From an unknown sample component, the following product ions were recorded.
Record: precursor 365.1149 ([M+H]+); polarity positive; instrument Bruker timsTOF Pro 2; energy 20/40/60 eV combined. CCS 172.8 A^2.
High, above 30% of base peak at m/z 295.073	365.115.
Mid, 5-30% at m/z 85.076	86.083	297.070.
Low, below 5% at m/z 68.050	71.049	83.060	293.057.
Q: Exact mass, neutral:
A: 364.1068
Q: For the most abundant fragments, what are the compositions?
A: 295.073 C11H14F3N2O2S+, 86.083 C4H10N2+, 85.076 C4H9N2+
Q: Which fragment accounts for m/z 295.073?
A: C11H14F3N2O2S+
Q: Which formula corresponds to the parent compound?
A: C15H19F3N2O3S
Q: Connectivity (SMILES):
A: CC(C)C(=O)N1CCN(S(=O)(=O)c2ccccc2C(F)(F)F)CC1
